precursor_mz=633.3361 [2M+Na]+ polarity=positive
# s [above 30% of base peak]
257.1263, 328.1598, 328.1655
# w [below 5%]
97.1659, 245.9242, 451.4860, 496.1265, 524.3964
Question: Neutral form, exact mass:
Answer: 305.1739
Question: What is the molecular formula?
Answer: C16H23N3O3
Question: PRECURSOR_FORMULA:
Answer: C32H46N6NaO6+
Question: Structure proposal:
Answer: CCNC(=O)N1CCN(C(=O)C(OC)c2ccccc2)CC1
Question: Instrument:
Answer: Bruker timsTOF Pro 2
Question: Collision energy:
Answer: 60 eV
Question: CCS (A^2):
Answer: 250.0
